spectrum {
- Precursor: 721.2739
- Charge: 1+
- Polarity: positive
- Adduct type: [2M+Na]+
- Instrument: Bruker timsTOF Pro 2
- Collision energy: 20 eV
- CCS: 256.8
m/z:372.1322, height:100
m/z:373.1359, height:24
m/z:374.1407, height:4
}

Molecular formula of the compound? C20H19N3O3
Best-matching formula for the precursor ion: C40H38N6NaO6+
Product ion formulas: 372.1322 C20H19N3NaO3+
